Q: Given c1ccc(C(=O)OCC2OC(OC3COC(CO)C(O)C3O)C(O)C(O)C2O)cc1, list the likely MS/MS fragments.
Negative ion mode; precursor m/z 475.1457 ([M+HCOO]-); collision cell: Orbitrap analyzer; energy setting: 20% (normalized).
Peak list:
strong (>30%): 121.0290
medium (5-30%): 307.1015
weak (<5%): 429.1385
